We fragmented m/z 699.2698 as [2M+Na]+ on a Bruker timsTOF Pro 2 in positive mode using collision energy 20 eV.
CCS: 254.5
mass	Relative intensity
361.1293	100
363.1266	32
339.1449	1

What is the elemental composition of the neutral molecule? C17H23ClN2O3.
